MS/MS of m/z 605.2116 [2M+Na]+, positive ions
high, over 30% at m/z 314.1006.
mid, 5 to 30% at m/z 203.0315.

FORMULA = C15H17NO5
FRAGMENTS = 314.1006 C15H17NNaO5+, 203.0315 C9H8NaO4+
RDBE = 8
SMILES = O=C(O)CN(CC1CC1)C(=O)C1COc2ccccc2O1
INSTRUMENT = Bruker timsTOF Pro 2
COLLISION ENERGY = 20/40/60 eV combined
CCS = 220.3
